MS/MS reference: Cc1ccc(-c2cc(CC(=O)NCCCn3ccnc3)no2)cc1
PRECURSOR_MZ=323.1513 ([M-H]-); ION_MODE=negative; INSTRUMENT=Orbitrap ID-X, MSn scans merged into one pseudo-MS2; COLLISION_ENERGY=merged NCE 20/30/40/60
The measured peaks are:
323.151,1.00 172.077,0.78 215.082,0.61 67.029,0.49 255.114,0.30 214.074,0.20 41.998,0.14 157.066,0.11 213.067,0.10 158.061,0.09 171.069,0.08 117.071,0.08 65.998,0.06 227.082,0.05 144.082,0.04 173.048,0.03.
